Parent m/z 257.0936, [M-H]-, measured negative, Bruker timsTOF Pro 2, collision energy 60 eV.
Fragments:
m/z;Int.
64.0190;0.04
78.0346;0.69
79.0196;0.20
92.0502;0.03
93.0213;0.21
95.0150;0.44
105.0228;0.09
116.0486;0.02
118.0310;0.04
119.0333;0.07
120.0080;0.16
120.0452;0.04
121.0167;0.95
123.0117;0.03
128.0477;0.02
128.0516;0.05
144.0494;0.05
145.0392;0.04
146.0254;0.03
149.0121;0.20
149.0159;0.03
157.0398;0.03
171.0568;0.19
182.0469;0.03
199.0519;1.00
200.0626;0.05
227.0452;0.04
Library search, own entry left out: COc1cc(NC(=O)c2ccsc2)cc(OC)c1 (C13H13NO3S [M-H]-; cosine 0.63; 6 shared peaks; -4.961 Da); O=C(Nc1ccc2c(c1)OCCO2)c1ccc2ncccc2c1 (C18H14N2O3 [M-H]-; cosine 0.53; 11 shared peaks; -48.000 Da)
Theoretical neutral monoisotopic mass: 258.1004
Which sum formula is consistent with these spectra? C14H14N2O3
Identify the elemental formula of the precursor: C14H13N2O3-
Main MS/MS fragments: 199.0519 C11H7N2O2-, 120.0452 C7H6NO-, 118.0310 C7H4NO-, 105.0228 C6H3NO-, 78.0346 C5H4N-
Give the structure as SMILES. COc1ccc(NC(=O)c2ccncc2)cc1OC
What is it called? N-(3,4-dimethoxyphenyl)pyridine-4-carboxamide
